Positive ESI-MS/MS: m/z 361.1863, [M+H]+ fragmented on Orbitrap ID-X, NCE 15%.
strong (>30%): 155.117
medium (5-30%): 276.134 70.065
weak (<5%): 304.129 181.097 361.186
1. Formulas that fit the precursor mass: C10H28N6O6S (-0.2 ppm), C18H24N4O4 (-2.0 ppm), C17H27F2N2O2P (+3.3 ppm), C11H29FN6O2S2 (+3.6 ppm); 30 CHNOPSFCl formulas within 5 ppm
2. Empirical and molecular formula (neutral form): C18H24N4O4
3. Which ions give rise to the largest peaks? 304.129 C15H18N3O4+; 276.134 C14H18N3O3+; 155.117 C8H15N2O+; 70.065 C4H8N+
4. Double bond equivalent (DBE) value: 9
5. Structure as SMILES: NC(=O)COc1cccc(CNC(=O)N2CCCC2C(=O)NC2CC2)c1
